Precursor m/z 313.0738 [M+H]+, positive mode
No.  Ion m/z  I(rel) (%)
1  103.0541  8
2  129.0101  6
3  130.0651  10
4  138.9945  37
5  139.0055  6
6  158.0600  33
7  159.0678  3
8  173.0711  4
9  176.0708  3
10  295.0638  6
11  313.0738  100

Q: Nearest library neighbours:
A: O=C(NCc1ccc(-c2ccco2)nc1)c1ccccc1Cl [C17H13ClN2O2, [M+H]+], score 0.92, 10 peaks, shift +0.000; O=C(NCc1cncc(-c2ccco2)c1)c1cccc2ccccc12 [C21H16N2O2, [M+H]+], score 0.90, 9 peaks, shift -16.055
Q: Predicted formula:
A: C17H13ClN2O2
Q: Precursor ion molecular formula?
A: C17H14ClN2O2+
Q: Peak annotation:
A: 158.0600 C10H8NO+, 138.9945 C7H4ClO+, 130.0651 C9H8N+
Q: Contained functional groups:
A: amide, benzene ring, pyridine, furan, aryl chloride
Q: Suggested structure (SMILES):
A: O=C(NCc1cncc(-c2ccco2)c1)c1cccc(Cl)c1
Q: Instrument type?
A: Orbitrap ID-X
Q: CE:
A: stepped or merged NCE 20/45/60
